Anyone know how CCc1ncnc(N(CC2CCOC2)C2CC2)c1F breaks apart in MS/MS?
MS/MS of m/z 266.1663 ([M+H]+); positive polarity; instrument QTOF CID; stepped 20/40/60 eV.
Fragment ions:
> '127.0668' '0.08' = C6H8FN2+
> '140.0749' '0.04'
> '142.0779' '0.06' = C6H9FN3+
> '154.0786' '0.08' = C7H9FN3+
> '155.0961' '0.11'
> '167.0958' '0.07'
> '182.1092' '0.17' = C9H13FN3+
> '266.1671' '1.00' = C14H21FN3O+
Ion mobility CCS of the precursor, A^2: 160.6
